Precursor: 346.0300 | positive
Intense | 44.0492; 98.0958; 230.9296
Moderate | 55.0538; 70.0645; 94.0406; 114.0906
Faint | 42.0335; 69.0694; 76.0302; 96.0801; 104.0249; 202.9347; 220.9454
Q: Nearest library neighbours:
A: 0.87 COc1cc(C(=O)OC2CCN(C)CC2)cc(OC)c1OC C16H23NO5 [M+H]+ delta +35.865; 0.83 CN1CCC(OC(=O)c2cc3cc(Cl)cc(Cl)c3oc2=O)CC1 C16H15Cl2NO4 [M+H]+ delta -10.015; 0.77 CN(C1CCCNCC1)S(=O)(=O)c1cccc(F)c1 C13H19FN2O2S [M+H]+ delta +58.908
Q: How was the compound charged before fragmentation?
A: [M+H]+
Q: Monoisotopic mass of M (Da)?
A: 345.0226
Q: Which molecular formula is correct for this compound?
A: C13H16INO2
Q: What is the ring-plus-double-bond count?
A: 6
Q: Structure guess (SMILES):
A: CN1CCC(OC(=O)c2ccccc2I)CC1
Q: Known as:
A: 1-methylpiperidin-4-yl 2-iodobenzoate
Q: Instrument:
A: Orbitrap ID-X
Q: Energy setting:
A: NCE 60%
